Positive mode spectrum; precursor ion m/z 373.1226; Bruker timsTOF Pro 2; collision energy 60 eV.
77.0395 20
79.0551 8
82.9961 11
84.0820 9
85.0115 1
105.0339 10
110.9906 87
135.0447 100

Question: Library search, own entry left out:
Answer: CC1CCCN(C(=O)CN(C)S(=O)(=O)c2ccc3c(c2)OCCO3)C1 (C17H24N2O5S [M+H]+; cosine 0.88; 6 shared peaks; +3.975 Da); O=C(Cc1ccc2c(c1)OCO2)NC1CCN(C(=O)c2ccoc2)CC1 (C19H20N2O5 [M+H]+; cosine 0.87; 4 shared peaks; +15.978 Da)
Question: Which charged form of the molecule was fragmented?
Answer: [M+H]+
Question: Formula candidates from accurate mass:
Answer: C19H20N2O4S (+2.5 ppm), C18H22ClFO5 (+3.6 ppm), C16H24ClF3O2S (+4.2 ppm); 126 CHNOPSFCl formulas within 10 ppm
Question: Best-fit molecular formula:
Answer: C19H20N2O4S
Question: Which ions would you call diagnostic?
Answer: 135.0447 = methylenedioxybenzyl or methoxybenzoyl; 84.0820 = tetrahydropyridinium (piperidine type); 77.0395 = phenyl
Question: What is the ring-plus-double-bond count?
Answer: 11
Question: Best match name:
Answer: N-{1-[2-(1,3-dioxaindan-5-yl)acetyl]piperidin-4-yl}thiophene-3-carboxamide
Question: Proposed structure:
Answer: O=C(NC1CCN(C(=O)Cc2ccc3c(c2)OCO3)CC1)c1ccsc1
